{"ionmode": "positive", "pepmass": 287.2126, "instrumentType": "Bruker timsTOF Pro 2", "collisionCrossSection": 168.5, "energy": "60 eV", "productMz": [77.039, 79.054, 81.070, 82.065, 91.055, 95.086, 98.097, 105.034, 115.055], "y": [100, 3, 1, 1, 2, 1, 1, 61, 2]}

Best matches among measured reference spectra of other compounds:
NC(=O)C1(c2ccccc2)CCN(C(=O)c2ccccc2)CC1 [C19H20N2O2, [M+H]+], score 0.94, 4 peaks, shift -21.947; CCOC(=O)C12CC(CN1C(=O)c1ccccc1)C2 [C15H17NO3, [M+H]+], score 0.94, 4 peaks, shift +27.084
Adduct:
[M+H]+
What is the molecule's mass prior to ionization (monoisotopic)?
286.2045
Neutral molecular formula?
C18H26N2O
Assign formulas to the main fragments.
105.034 C7H5O+; 77.039 C6H5+
Structural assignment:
O=C(c1ccccc1)N1CCCCCC1C1CCNCC1
